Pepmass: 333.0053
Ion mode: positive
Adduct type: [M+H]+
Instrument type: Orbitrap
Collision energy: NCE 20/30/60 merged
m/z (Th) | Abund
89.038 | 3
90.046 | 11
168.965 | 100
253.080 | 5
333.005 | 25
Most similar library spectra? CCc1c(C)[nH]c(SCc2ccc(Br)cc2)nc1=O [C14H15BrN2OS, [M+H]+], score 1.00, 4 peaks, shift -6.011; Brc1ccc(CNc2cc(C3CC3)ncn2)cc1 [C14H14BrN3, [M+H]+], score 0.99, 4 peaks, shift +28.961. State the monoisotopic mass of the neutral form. 331.9983. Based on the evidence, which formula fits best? C15H13BrN2S. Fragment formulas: 253.080 C15H13N2S+, 168.965 C7H6Br+, 90.046 C7H6+. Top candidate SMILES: Cc1ccc2nc(SCc3ccc(Br)cc3)[nH]c2c1.
